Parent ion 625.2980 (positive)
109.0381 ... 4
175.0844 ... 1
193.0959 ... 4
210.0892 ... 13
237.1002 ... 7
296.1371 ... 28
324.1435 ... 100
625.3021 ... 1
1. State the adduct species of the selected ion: [2M+Na]+
2. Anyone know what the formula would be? C15H19N5O2
3. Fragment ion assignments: 324.1435 C15H19N5NaO2+, 210.0892 C12H13NNaO+
4. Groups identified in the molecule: amide, alcohol, benzene ring
5. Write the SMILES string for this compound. O=C(NC1(c2nnn(CCO)n2)CCCC1)c1ccccc1
6. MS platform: Bruker timsTOF Pro 2
7. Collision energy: 20/40/60 eV combined
8. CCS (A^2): 244.2
